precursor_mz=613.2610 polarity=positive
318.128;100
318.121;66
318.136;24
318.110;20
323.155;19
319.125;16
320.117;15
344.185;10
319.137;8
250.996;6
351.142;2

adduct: [2M+Na]+
neutral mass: 295.1354
formula: C14H21N3O2S
instrument: Bruker timsTOF Pro 2
collision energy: 60 eV
ccs: 251.0
